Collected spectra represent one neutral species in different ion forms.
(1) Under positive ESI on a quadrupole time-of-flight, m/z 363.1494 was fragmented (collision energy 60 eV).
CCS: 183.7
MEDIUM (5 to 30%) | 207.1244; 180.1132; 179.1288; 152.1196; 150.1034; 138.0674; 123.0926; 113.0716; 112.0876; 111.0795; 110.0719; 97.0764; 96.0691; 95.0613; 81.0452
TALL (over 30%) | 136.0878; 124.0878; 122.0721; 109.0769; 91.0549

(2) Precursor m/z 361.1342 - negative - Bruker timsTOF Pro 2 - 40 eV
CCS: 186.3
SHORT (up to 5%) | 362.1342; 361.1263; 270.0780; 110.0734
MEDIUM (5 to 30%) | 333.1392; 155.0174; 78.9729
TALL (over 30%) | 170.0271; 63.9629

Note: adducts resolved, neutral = 362.1421 from 363.1494 as [M+H]+, 362.1415 from 361.1342 as [M-H]-.
1. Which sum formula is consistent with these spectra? C17H22N4O3S
2. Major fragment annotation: from the [M-H]- precursor, 333.1392 C16H21N4O2S-; 170.0271 C7H8NO2S-; 155.0174 C7H7O2S-; 78.9729 HNO2S-; 63.9629 O2S-
3. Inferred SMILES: Cc1cc(N2CCCC(NS(=O)(=O)Cc3ccccc3)C2=O)n(C)n1
